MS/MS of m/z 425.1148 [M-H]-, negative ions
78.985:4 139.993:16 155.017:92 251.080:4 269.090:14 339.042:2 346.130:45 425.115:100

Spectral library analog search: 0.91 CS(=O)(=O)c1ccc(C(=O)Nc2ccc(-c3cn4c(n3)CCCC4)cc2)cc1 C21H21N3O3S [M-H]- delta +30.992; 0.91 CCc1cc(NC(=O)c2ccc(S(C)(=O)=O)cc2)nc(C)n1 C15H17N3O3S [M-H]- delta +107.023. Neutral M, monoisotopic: 426.1225. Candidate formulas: C25H24ClFOS (+0.1 ppm), C20H21F3N2O3S (-1.0 ppm), C15H27F4O5PS (-7.6 ppm), C10H20Cl2F4N10 (+8.3 ppm); 255 CHNOPSFCl formulas within 10 ppm. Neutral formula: C20H21F3N2O3S. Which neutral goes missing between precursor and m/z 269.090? C7H8O2S. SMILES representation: CS(=O)(=O)c1ccc(C(=O)Nc2cc(C(F)(F)F)ccc2N2CCCCC2)cc1. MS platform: Bruker timsTOF Pro 2. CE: 40 eV. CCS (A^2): 201.2.
